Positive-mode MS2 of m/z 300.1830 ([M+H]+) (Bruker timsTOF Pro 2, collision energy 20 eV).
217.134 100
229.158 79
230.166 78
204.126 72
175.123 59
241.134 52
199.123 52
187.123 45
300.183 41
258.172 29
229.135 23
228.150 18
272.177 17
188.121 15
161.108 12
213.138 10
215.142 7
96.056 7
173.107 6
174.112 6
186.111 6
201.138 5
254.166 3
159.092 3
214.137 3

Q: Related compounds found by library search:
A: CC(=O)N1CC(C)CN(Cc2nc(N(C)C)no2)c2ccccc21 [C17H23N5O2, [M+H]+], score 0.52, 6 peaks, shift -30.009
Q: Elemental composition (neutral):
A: C16H21N5O
Q: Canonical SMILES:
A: CC(=O)N1CC(C)CN(Cc2cnnn2C)c2ccccc21
